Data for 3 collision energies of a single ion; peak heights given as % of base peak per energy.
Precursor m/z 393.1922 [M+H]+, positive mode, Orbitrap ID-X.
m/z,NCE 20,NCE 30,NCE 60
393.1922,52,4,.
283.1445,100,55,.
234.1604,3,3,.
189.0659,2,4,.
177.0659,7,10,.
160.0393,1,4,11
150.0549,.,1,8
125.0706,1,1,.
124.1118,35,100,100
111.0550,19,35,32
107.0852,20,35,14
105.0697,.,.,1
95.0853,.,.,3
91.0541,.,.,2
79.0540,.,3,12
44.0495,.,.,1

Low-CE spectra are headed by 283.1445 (C17H19N2O2+); high-CE spectra are headed by 124.1118 (C8H14N+).
{"fragments": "283.1445 C17H19N2O2+, 177.0659 C9H9N2O2+, 160.0393 C9H6NO2+, 124.1118 C8H14N+, 111.0550 C5H7N2O+, 107.0852 C8H11+, 79.0540 C6H7+", "formula": "C22H24N4O3", "smiles": "C1N(C(=O)Cc2noc3ccccc23)CC2CCCC12COc1ncc(C)cn1"}
